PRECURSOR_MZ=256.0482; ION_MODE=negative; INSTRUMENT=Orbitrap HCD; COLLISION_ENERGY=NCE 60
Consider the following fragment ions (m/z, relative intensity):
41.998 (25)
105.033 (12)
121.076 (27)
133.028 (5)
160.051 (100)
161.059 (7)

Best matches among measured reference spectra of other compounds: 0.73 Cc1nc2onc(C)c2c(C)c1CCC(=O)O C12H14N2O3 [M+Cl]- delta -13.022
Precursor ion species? [M-H]-
Candidate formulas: C10H15Cl2F2N (+2.0 ppm), C8H8FN5O4 (-2.2 ppm), C10H12ClN3O3 (-4.8 ppm); 13 CHNOPSFCl formulas within 5 ppm
Give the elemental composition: C10H12ClN3O3
Give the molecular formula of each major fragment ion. 161.059 C8H7N3O-; 160.051 C8H6N3O-; 133.028 C6H3N3O-; 121.076 C7H9N2-; 41.998 CNO-
Output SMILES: CC(C)c1ncc(Cl)c(C(=O)NCC(=O)O)n1
